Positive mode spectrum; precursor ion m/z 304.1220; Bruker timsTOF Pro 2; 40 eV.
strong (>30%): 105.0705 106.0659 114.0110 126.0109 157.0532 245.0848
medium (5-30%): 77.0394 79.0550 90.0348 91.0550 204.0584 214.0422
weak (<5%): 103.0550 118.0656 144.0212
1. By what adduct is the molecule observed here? [M+H]+
2. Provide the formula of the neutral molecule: C16H18ClN3O
3. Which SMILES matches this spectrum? CN(Cc1ncccc1Cl)C(CC(N)=O)c1ccccc1
